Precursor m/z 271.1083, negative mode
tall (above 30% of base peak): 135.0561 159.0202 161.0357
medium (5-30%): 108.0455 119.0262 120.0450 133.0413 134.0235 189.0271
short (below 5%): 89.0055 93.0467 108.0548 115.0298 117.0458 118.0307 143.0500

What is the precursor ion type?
[M-H]-
What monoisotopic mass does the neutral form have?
272.1161
Formulas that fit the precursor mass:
C15H16N2O3 (-1.9 ppm), C9H17N6O2P (+1.9 ppm), C12H23ClF2S (-7.8 ppm); 26 CHNOPSFCl formulas within 10 ppm
Identify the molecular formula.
C15H16N2O3
Product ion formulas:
161.0357 C8H5N2O2-; 159.0202 C8H3N2O2-; 135.0561 C7H7N2O-; 120.0450 C7H6NO-; 108.0455 C6H6NO-
Predicted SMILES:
CN1C(=O)COc2cc(NC(=O)C3CC=CC3)ccc21
Instrument:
Bruker timsTOF Pro 2
CE:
60 eV
Collision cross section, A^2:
168.4
